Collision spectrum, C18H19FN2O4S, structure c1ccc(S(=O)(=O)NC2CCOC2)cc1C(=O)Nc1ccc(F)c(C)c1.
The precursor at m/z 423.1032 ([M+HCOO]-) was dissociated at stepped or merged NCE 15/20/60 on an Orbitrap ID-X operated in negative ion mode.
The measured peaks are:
strong (>30%): 377.096 [C18H18FN2O4S-] 150.023 [C4H8NO3S-]
medium (5-30%): 64.970 [HO2S-] 63.962 [O2S-]
